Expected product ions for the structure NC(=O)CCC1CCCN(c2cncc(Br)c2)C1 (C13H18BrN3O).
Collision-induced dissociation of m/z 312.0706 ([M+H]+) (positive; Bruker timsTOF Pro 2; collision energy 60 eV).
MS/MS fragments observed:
strong (>30%): 155.945 [C5H3BrN+] 184.971 [C6H6BrN2+] 251.018 [C11H12BrN2+] 171.092 [C11H11N2+] 234.986 [C10H8BrN2+] 173.107 [C11H13N2+] 106.053 [C6H6N2+] 131.060 [C8H7N2+] 235.994 [C10H9BrN2+] 119.061 [C7H7N2+]
medium (5-30%): 79.054 [C6H7+]
CCS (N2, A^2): 162.6
